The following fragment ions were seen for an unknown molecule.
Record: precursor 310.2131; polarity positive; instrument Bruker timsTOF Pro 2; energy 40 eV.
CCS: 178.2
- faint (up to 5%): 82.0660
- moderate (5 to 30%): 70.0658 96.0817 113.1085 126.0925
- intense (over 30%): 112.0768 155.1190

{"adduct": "[M+H]+", "neutral_mass": "309.2052", "fragments": "155.1190 C8H15N2O+, 126.0925 C7H12NO+, 113.1085 C6H13N2+, 112.0768 C6H10NO+, 96.0817 C6H10N+, 70.0658 C4H8N+", "formula": "C16H27N3O3", "rdbe": "5", "groups": "amide, tertiary amine, piperidine, morpholine", "smiles": "C1CN(C(=O)CN2CCC(NC(C)=O)CC2)C(C2CC2)CO1"}
